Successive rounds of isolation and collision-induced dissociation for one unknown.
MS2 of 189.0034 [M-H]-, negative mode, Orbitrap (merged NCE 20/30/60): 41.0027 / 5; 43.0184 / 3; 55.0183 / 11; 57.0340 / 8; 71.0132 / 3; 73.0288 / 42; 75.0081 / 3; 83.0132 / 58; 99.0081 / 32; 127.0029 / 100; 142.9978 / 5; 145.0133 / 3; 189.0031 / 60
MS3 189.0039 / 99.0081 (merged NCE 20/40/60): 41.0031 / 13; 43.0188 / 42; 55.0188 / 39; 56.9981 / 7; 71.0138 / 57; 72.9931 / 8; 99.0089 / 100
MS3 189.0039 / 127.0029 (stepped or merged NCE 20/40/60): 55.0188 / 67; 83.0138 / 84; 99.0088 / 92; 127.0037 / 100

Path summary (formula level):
C6H5O7-, minus C2H2O4 gives C4H3O3-
C6H5O7-, minus CH2O3 gives C5H3O4-
Elemental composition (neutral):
C6H6O7
Q: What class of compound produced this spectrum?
Organic acids and derivatives > Carboxylic acids and derivatives
Identify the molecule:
Garcinia lactone
Connectivity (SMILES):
O=C1CC(O)(C(=O)O)C(C(=O)O)O1
